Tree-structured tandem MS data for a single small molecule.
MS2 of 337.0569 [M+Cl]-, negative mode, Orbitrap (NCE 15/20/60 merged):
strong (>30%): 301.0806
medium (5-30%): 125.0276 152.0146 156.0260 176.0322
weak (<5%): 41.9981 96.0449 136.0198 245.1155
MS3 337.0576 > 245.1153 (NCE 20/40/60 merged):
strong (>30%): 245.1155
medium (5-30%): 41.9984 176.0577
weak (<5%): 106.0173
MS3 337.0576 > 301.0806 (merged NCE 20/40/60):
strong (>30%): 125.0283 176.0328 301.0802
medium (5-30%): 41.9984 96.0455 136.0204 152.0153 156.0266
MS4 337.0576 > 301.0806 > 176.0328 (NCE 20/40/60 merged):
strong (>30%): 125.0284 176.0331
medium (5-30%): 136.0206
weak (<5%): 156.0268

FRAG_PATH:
C13H13ClF3N2O3- -(ClH)-> C13H12F3N2O3- -(C6H7NO2)-> C7H5F3NO-
Question: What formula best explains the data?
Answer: C13H13F3N2O3
Question: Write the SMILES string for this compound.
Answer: O=C1CCCC(C(=O)Nc2ccc(OC(F)F)c(F)c2)N1
